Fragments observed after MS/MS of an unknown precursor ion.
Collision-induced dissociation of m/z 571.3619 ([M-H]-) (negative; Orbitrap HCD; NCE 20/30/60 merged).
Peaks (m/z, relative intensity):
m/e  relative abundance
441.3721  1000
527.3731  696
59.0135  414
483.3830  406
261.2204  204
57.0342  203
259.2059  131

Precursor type [M-H]-; M(neutral) = 571.3619 + 1.0073 = 572.3692 Da.
Q: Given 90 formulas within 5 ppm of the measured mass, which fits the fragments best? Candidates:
C29H54FN4O2PS +0.5 ppm, 77%
C28H53N4O6P -1.9 ppm, 77%
C29H53ClN4O5 -2.2 ppm, 77%
C34H52O7 -3.7 ppm, 93%
Top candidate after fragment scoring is C34H52O7 at -3.7 ppm with RDBE 9.
Which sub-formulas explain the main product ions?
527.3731 C33H51O5-, loss of carbon dioxide (CO2)
483.3830 C32H51O3-, loss of C2O4
441.3721 C30H49O2-, loss of C4H2O5
261.2204 C18H29O-, loss of C16H22O6
259.2059 C18H27O-, loss of C16H24O6
59.0135 C2H3O2-, loss of C32H48O5; acetate or sugar cross-ring ion
57.0342 C3H5O-, loss of C31H46O6
What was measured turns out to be C=C(CCC(C)C1CCC2(C)C3=C(CC(O)C12C)C1(C)CCC(OC(=O)CC(=O)O)C(C)(C)C1CC3)C(C)C(=O)O, i.e. C34H52O7.
Natural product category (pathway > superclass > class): Terpenoids > Triterpenoids
Detected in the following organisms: Piptoporus betulinus
